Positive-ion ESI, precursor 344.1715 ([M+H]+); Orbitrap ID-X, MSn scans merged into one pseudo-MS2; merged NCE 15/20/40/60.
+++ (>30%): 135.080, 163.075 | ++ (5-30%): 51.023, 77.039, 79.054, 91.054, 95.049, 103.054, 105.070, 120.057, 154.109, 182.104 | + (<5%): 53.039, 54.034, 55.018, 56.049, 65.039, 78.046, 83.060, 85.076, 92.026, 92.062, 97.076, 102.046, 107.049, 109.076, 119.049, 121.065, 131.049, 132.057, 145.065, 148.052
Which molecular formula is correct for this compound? C17H21N5O3
Which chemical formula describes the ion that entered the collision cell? C17H22N5O3+
Label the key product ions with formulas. 163.075 C10H11O2+, 135.080 C9H11O+, 105.070 C8H9+, 103.054 C8H7+, 95.049 C6H7O+, 91.054 C7H7+, 79.054 C6H7+, 77.039 C6H5+
Mass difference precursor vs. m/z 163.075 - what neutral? C7H11N5O
How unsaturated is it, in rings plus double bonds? 10
Structure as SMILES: COc1ccc2c(c1)C(n1cc(CN3CCNC(=O)C3)nn1)CCO2
